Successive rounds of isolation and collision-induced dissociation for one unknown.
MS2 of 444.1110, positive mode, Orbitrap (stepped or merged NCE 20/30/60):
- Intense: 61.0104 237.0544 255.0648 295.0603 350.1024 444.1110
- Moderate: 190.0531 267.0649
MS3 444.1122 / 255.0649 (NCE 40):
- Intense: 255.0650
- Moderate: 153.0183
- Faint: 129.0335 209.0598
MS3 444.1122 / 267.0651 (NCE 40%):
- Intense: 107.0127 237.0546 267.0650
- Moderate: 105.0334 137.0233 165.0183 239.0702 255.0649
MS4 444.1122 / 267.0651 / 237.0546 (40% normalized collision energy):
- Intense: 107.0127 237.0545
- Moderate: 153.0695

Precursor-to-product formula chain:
C22H22NO7S+, minus C7H11NO3S gives C15H11O4+
C22H22NO7S+, minus C6H11NO3S gives C16H11O4+, minus CH2O gives C15H9O3+
How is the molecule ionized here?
[M+H]+
Formula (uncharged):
C22H21NO7S
Chemical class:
Flavonoids
Annotation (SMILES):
CSCCC(NC(=O)COc1cc(O)c2c(=O)cc(-c3ccccc3)oc2c1)C(=O)O
